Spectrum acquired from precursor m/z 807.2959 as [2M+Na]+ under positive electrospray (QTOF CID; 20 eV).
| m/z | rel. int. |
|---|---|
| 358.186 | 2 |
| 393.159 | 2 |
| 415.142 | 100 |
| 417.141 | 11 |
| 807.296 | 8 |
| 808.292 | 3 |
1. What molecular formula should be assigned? C18H24N4O4S
